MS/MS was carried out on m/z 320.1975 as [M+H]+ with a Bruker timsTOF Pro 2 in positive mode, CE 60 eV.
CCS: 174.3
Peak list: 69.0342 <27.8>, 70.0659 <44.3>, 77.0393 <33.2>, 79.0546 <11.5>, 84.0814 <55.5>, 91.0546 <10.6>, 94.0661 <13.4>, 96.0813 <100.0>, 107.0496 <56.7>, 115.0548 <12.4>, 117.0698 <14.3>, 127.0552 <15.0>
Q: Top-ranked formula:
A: C17H25N3O3
Q: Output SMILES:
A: NC(=O)CN1CCC(NC(=O)CCCOc2ccccc2)CC1
